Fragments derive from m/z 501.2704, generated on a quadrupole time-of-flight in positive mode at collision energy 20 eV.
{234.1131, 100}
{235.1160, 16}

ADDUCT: [2M+H]+
FORMULA: C13H18N2O3
SMILES: NCc1ccc(OCC(=O)N2CCOCC2)cc1
NAME: 2-[4-(aminomethyl)phenoxy]-1-(morpholin-4-yl)ethan-1-one
